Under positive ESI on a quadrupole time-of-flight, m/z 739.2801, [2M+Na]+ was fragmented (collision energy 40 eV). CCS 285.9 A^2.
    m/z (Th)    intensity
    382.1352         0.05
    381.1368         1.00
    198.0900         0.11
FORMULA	C18H22N4O2S
